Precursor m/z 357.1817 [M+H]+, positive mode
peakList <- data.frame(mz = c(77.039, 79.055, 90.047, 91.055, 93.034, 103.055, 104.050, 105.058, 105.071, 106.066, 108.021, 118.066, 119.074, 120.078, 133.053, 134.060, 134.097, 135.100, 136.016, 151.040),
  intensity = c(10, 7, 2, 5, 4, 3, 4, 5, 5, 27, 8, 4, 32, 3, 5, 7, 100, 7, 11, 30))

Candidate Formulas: C12H26ClFN6O3 (+1.5 ppm), C20H24N2O4 (+2.3 ppm), C18H21FN6O (-4.7 ppm), C15H30FO6P (-5.6 ppm), C15H24F4N2O3 (+5.9 ppm); 58 CHNOPSFCl formulas within 10 ppm
Formula: C20H24N2O4
Fragments: 151.040 C8H7O3+; 134.097 C9H12N+; 119.074 C8H9N+; 106.066 C7H8N+; 77.039 C6H5+
Smiles: CCc1ccc(NC(=O)COc2c(OC)cccc2C(=O)N(C)C)cc1
Instrument: Bruker timsTOF Pro 2
Collision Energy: 60 eV
Ccs: 189.1
